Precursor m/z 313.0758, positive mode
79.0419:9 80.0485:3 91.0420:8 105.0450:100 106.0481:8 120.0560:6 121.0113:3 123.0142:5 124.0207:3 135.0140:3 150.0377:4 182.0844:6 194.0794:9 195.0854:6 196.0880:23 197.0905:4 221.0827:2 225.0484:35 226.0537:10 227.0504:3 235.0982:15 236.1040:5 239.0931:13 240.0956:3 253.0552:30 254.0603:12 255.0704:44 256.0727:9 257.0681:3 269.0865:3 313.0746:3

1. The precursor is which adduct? [M+H]+
2. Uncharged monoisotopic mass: 312.0681
3. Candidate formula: C15H12N4O2S
4. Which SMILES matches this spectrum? n1nc(-c2ccncc2)n(-c2ccccc2)c1SCC(=O)O
5. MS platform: Bruker timsTOF Pro 2
6. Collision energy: 40 eV
7. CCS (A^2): 174.6
